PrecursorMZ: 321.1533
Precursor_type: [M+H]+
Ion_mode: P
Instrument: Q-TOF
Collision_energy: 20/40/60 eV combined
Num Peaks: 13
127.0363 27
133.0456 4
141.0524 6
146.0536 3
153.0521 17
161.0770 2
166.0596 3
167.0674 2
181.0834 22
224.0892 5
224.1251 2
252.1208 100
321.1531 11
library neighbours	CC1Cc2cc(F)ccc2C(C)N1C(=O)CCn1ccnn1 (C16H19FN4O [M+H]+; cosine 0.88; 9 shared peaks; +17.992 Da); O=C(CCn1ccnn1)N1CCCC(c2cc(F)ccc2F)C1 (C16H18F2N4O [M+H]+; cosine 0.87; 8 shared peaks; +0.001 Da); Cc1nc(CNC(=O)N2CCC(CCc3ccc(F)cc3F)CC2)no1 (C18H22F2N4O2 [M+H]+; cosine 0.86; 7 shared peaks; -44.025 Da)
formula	C16H18F2N4O
fragments	252.1208 C14H16F2NO+, 181.0834 C11H11F2+, 153.0521 C9H7F2+, 141.0524 C8H7F2+, 127.0363 C7H5F2+
smiles	O=C(CCn1ccnn1)N1CCC(c2cccc(F)c2F)CC1
